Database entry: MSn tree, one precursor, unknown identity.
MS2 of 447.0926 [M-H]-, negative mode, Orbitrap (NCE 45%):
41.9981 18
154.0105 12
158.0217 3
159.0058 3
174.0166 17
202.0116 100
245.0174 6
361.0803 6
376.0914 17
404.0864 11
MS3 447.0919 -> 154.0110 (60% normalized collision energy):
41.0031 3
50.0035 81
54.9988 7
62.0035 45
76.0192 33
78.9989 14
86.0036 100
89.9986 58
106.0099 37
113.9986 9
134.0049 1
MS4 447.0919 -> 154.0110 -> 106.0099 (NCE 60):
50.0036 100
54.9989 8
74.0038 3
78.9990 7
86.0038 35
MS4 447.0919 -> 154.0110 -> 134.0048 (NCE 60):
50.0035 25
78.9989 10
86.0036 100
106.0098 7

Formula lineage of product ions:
C20H14F3N4O5- -(C13H12FN3O4)-> C7H2F2NO- -(CHFO)-> C6HFN-
C20H14F3N4O5- -(C13H12FN3O4)-> C7H2F2NO- -(FH)-> C7HFNO-
Which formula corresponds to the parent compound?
C20H15F3N4O5
Inferred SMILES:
CC1(c2ccc(CNC(=O)c3cc4c(C(F)(F)F)cc(=O)[nH]c4o3)cc2)NC(=O)NC1=O
